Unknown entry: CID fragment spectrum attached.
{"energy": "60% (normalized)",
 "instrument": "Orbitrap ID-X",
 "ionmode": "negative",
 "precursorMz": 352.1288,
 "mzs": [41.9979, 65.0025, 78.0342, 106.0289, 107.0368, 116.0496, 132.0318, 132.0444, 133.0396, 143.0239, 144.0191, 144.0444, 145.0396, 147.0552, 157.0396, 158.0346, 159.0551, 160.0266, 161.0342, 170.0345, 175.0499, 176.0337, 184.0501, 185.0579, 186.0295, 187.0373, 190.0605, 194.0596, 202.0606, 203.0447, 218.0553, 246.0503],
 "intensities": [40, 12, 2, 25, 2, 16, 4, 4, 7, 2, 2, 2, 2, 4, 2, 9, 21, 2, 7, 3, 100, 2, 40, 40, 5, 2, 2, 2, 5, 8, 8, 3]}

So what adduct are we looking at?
[M-H]-
Based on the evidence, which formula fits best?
C19H19N3O4
Connectivity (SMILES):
COC(=O)C(Cc1ccccc1)NC(=O)c1cc(C)nc2onc(C)c12
